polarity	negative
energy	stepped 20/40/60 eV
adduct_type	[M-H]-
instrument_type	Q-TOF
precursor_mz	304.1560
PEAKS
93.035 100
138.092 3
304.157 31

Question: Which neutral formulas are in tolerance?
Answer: C17H23NO4 (+1.9 ppm), C14H24FNO5 (-1.9 ppm), C14H27NO4S (-9.2 ppm); 18 CHNOPSFCl formulas within 10 ppm
Question: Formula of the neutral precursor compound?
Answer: C17H23NO4
Question: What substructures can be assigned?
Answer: carboxylic acid; alcohol; tertiary amine; benzene ring; pyrrolidine
Question: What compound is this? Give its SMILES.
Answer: O=C(O)c1ccccc1OCCN1CC2CCC(O)CC2C1
